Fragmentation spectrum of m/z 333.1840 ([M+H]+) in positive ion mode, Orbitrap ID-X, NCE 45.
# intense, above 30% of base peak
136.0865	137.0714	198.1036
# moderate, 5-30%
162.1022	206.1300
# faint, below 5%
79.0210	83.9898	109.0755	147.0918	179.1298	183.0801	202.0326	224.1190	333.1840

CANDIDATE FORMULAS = C8H23ClF2N10 (+1.0 ppm), C16H21FN6O (+1.9 ppm), C15H25F5O2 (-2.3 ppm), C14H26FN4O2P (-3.1 ppm), C15H26ClFN4O (-3.6 ppm); 17 CHNOPSFCl formulas within 5 ppm
FORMULA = C16H21FN6O
PRECURSOR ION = C16H22FN6O+
FRAGMENTS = 198.1036 C9H13FN3O+; 137.0714 C7H9N2O+; 136.0865 C7H10N3+
SMILES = Cc1ccnc(N2CCN(c3nc(C(C)C)c(F)c(=O)[nH]3)CC2)n1
